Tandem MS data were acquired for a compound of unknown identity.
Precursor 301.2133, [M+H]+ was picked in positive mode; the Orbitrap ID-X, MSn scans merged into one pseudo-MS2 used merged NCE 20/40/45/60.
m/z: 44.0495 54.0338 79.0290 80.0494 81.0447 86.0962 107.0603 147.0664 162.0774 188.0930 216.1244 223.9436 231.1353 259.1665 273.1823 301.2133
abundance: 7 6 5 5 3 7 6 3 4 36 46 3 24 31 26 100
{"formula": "C16H24N6", "smiles": "CC(C)N1CCN(c2ccc3nnc(C4CCC4)n3n2)CC1", "name": "1-{3-CYCLOBUTYL-[1,2,4]TRIAZOLO[4,3-B]PYRIDAZIN-6-YL}-4-(PROPAN-2-YL)PIPERAZINE"}
